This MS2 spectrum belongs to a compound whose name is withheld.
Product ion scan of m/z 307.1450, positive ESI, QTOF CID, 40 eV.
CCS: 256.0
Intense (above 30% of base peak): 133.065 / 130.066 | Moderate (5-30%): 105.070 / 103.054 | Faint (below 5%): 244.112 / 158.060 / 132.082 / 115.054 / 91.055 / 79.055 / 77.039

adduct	[M+H]+
precursor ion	C19H19N2O2+
diagnostic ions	130.066 = indolylmethyl (quinolinium); 91.055 = benzyl/tropylium
formula	C19H18N2O2
smiles	O=C(Cc1c[nH]c2ccccc12)NC1c2ccccc2CC1O
